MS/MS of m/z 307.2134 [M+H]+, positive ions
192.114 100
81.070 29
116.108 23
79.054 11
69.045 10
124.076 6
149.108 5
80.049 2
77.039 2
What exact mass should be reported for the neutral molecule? 306.2056
What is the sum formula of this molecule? C16H26N4O2
Major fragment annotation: 192.114 C10H14N3O+; 116.108 C6H14NO+; 81.070 C6H9+
Groups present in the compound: urea; morpholine; pyrazole
Q: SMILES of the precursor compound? CCC1COCCN1C(=O)NC1CCCCC1n1cccn1
Chemical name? 3-ethyl-N-[2-(1H-pyrazol-1-yl)cyclohexyl]morpholine-4-carboxamide
MS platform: Bruker timsTOF Pro 2
CE: stepped 20/40/60 eV
CCS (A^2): 171.1
